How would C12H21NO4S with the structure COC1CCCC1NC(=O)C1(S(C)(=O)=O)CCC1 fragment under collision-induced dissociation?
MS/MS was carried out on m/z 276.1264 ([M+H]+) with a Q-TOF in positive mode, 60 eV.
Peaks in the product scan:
67.055 (423, C5H7+), 71.037 (245, C3H5NO+), 71.050 (687, C4H7O+), 80.050 (478, C5H6N+), 82.042 (305, C5H6O+), 82.065 (365, C5H8N+), 83.050 (283, C5H7O+), 84.081 (423, C5H10N+), 94.066 (305, C6H8N+), 98.061 (348, C5H8NO+), 108.081 (739, C7H10N+), 137.084 (999, C8H11NO+)
CCS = 158.9
